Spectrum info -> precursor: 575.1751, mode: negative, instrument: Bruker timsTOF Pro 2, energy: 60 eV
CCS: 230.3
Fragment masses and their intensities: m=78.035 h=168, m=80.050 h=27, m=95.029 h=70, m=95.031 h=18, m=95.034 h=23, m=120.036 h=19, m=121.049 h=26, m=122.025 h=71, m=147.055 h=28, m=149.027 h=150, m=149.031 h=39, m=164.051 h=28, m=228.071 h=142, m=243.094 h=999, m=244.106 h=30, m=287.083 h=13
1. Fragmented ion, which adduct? [2M-H]-
2. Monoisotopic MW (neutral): 288.0910
3. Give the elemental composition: C15H13FN2O3
4. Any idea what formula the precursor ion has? C30H25F2N4O6-
5. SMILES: CC(NC(=O)c1ccnc(C(=O)O)c1)c1ccc(F)cc1
